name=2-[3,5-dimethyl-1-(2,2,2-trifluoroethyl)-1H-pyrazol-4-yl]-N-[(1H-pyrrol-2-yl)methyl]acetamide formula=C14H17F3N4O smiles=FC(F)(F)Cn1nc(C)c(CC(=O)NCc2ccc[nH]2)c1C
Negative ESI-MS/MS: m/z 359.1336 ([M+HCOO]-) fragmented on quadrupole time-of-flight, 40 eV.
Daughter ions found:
234.087 (40, C9H11F3N3O-), 214.080 (100, C9H10F2N3O-), 194.074 (32, C9H9FN3O-)
